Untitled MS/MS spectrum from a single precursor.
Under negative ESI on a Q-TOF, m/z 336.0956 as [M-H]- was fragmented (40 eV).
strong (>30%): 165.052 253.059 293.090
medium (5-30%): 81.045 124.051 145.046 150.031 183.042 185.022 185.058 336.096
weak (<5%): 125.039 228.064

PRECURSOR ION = C16H13F3N3O2-
FORMULA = C16H14F3N3O2
GROUPS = amide; benzene ring; pyrimidine; trifluoromethyl
SMILES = Cc1cc(NC(=O)C2(c3ccc(C(F)(F)F)cc3)CC2)nc(=O)[nH]1
NAME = N-(6-methyl-2-oxo-1,2-dihydropyrimidin-4-yl)-1-[4-(trifluoromethyl)phenyl]cyclopropane-1-carboxamide
